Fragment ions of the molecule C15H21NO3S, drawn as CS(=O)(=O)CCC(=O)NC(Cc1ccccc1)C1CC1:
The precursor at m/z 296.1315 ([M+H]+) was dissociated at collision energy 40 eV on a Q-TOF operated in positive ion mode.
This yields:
{"mz": [72.0455, 73.0294, 91.0551, 103.0547, 105.0707, 115.0545, 116.0612, 117.0704, 120.0816, 128.0626, 129.0703, 130.0784, 135.0116, 143.0862, 145.1019, 162.1283], "abundance": [3, 3, 100, 4, 10, 4, 2, 33, 19, 3, 3, 12, 3, 5, 43, 18]}
